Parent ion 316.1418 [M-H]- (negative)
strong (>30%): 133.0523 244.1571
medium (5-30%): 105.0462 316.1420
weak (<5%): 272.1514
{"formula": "C15H19N5O3", "fragments": "272.1514 C14H18N5O-, 244.1571 C13H18N5-, 133.0523 C6H5N4-", "neutral_losses": "CO2 (carbon dioxide) to 272.1514", "smiles": "Cn1nnc2c(C(=O)N(CC(=O)O)C3CCCCC3)ccnc21", "instrument": "Bruker timsTOF Pro 2", "collision_energy": "20 eV", "ccs": "181.6"}
